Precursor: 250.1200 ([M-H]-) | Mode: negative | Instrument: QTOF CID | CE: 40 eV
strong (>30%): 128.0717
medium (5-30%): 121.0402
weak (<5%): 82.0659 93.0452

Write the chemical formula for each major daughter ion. 128.0717 C6H10NO2-, 121.0402 C6H5N2O-. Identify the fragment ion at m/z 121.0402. C6H5N2O-. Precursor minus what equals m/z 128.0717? C6H6N2O. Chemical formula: C12H17N3O3. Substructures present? carboxylic acid; amide; pyrrolidine; pyrazole. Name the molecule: 2-methyl-1-[2-(5-methyl-1H-pyrazol-1-yl)acetyl]pyrrolidine-2-carboxylic acid. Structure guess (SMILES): Cc1ccnn1CC(=O)N1CCCC1(C)C(=O)O.
